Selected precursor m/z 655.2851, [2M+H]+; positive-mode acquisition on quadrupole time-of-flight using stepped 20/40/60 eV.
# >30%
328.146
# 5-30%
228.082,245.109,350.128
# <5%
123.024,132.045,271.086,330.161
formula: C18H18FN3O2
fragments: 328.146 C18H19FN3O2+; 245.109 C14H14FN2O+; 228.082 C14H11FNO+
smiles: c1c(CNC(=O)NC2CC2)cccc1NC(=O)c1ccc(F)cc1
